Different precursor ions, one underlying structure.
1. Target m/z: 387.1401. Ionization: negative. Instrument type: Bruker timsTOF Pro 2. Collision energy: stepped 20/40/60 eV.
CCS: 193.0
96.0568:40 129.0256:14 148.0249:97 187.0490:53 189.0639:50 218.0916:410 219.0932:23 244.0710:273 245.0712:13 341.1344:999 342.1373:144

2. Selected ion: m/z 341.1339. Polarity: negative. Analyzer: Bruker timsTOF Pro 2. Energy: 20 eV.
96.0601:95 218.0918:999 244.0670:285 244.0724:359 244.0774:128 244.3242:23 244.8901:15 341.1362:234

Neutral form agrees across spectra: 342.1419 from 387.1401 as [M+HCOO]-; 342.1412 from 341.1339 as [M-H]-.
Provide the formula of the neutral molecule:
C14H17F3N6O
Assigned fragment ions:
from the [M-H]- precursor, 244.0724 C10H9F3N3O-, 218.0918 C9H11F3N3-
Structure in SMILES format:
Cn1cc(NC(=O)NCC2CCc3nc(C(F)(F)F)cn3C2)cn1
Name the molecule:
3-(1-methyl-1H-pyrazol-4-yl)-1-{[2-(trifluoromethyl)-5H,6H,7H,8H-imidazo[1,2-a]pyridin-6-yl]methyl}urea
